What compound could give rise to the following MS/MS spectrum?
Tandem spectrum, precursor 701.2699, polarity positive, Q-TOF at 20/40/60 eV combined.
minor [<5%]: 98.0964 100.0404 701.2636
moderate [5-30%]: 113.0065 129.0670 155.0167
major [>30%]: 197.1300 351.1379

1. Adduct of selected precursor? [2M+H]+
2. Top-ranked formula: C17H22N2O4S
3. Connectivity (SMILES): O=C(O)CC(NC(=O)C1CC(=O)N(C2CCCC2)C1)c1cccs1
